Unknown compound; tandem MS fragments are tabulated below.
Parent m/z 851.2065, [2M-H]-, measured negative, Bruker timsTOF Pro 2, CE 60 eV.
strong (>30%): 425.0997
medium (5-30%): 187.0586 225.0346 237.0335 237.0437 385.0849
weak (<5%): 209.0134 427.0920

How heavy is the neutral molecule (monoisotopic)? 426.1061
Calculated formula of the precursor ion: C38H39F4N4O10S2-
Molecular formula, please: C19H20F2N2O5S
Contained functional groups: lactam; methoxy; sulfonamide; benzene ring
What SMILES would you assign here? COc1cc(CCNS(=O)(=O)c2ccc3c(c2)CCC(=O)N3)ccc1OC(F)F
